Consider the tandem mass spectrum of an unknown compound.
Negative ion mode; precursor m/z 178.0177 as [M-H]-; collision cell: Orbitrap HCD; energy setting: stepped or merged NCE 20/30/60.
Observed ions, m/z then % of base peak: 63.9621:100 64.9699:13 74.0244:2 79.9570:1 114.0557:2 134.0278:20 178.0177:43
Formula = C5H9NO4S
Smiles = O=C(O)CN1CCCS1(=O)=O
